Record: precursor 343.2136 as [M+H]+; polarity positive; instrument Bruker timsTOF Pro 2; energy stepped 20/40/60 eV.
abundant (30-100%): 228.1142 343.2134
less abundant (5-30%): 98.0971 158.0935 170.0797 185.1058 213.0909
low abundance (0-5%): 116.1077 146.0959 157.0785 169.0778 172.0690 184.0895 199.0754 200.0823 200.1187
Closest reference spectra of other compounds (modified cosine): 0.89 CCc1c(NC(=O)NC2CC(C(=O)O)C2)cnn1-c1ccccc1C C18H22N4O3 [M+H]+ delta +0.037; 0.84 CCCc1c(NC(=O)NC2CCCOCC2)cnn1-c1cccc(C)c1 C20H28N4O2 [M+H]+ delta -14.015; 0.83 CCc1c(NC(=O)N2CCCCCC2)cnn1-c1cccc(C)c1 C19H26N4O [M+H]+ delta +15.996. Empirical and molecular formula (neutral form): C19H26N4O2. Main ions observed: 228.1142 C13H14N3O+, 200.0823 C11H10N3O+, 184.0895 C11H10N3+, 169.0778 C11H9N2+, 157.0785 C10H9N2+, 116.1077 C6H14NO+, 98.0971 C6H12N+. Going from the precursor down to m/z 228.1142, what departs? C6H13NO. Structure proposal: CCc1c(NC(=O)NC2CCCCC2O)cnn1-c1ccccc1C.
